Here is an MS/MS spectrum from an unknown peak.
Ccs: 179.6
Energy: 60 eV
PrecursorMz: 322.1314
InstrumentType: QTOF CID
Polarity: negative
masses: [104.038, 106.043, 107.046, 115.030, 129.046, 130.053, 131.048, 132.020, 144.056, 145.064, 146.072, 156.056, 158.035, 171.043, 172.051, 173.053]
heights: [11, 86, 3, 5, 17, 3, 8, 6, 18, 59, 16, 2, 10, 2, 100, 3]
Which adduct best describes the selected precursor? [M-H]-. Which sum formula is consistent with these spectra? C17H17N5O2. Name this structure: 2-(2-methoxyphenyl)-N-[3-(5-methyl-1H-1,2,3,4-tetrazol-1-yl)phenyl]acetamide. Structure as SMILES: COc1ccccc1CC(=O)Nc1cccc(-n2nnnc2C)c1.
